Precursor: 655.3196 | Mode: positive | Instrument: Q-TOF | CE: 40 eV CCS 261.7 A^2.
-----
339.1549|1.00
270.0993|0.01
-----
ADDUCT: [2M+Na]+
FORMULA: C15H20N6O2
FRAGMENTS: 339.1549 C15H20N6NaO2+
RDBE: 9
SMILES: Cc1c(C(=O)NCc2cc(OC3CCNC3)ccn2)nnn1C
